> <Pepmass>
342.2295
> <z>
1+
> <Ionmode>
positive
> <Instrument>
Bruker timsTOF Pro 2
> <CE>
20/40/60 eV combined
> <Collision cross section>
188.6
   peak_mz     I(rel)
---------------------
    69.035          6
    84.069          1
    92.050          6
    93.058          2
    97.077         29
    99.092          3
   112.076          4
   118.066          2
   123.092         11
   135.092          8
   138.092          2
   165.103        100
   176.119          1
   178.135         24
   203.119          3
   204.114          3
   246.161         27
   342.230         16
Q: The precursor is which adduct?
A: [M+H]+
Q: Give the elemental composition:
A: C19H27N5O
Q: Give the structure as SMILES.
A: n1ccccc1CN1CCN(C(=O)CC(C)n2nc(C)cc2C)CC1
